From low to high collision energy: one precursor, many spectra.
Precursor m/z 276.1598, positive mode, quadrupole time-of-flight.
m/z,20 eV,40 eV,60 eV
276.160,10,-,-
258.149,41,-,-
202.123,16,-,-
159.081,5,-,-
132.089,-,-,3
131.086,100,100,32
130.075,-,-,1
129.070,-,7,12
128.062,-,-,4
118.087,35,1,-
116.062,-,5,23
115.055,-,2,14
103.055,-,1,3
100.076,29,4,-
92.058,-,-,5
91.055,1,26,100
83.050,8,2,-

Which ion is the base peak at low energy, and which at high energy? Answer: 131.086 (C10H11+) and 91.055 (C7H7+), respectively.
1. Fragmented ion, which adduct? [M+H]+
2. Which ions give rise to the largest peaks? 258.149 C16H20NO2+; 202.123 C13H16NO+; 131.086 C10H11+; 129.070 C10H9+; 118.087 C5H12NO2+; 116.062 C9H8+; 115.055 C9H7+; 100.076 C5H10NO+
3. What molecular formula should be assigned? C16H21NO3
4. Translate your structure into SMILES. CC(NC(=O)C1CCc2ccccc2C1)C(C)C(=O)O
